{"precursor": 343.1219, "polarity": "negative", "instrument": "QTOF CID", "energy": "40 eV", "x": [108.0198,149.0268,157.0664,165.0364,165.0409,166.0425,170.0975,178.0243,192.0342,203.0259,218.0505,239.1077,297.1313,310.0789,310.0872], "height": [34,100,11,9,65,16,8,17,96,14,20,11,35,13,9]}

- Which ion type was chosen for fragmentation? [M-H]-
- Proposed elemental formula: C17H17FN4O3
- Formula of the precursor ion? C17H16FN4O3-
- Which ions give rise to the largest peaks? 310.0872 C16H11FN4O2-; 218.0505 C11H7FN2O2-; 192.0342 C9H5FN2O2-
- Compound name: 7-fluoro-N-[(1S,2R,3R)-3-hydroxy-2-(1H-pyrazol-1-yl)cyclobutyl]-4-methoxy-1H-indole-2-carboxamide
- Which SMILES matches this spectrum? COc1ccc(F)c2[nH]c(C(=O)NC3CC(O)C3n3cccn3)cc12
